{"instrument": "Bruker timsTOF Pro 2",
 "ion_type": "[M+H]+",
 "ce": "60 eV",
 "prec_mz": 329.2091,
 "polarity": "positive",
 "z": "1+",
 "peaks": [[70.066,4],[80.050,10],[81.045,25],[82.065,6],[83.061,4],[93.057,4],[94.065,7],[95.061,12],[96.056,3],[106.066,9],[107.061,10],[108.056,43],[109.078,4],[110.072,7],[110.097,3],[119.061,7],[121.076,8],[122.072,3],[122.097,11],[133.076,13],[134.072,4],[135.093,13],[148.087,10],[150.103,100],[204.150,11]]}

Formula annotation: C17H24N6O. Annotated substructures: lactam, tertiary amine, piperidine, pyrazole. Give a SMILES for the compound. Cn1cc(N2CCCC(N3CCCC(c4ccn[nH]4)C3)C2=O)cn1.
